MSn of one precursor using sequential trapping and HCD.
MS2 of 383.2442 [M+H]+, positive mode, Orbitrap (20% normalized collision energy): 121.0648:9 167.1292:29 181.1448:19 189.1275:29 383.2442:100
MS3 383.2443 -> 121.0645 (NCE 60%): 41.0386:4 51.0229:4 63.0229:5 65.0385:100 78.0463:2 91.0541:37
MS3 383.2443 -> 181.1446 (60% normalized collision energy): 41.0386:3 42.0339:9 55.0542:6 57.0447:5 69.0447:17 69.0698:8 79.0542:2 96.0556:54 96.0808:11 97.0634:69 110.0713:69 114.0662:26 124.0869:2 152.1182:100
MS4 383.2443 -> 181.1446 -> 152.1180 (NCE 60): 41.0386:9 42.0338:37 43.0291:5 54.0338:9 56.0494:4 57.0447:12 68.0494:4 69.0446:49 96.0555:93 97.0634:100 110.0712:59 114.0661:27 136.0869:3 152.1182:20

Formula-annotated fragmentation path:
C22H31N4O2+ -(C14H22N4O)-> C8H9O+
Formula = C22H30N4O2
Smiles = C1CCCC(C(=O)NCc2nnc3n2CCCCC3)(c2ccccc2OC)C1
